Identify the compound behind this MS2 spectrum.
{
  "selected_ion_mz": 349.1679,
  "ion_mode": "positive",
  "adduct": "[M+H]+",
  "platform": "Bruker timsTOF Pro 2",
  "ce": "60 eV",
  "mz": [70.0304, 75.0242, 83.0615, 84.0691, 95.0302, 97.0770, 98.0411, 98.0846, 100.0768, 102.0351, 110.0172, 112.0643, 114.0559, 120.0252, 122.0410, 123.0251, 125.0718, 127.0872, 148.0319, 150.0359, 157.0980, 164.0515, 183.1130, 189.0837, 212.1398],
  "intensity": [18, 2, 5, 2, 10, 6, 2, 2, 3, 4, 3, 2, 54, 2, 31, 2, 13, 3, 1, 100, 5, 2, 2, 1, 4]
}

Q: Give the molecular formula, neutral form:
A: C17H21FN4O3
Q: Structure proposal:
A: O=C(N1CCOCC1)N1CCN(Cc2nc3ccc(F)cc3o2)CC1
Q: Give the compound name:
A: 6-fluoro-2-{[4-(morpholine-4-carbonyl)piperazin-1-yl]methyl}-1,3-benzoxazole
